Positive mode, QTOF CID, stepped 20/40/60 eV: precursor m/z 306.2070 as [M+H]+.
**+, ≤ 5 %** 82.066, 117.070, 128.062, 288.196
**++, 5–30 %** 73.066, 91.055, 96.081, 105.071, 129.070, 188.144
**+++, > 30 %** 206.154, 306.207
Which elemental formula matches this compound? C18H27NO3. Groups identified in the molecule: amide, alcohol, benzene ring, piperidine. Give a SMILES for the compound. CC(C)(CO)C(=O)N1CCCC(CO)(Cc2ccccc2)C1.
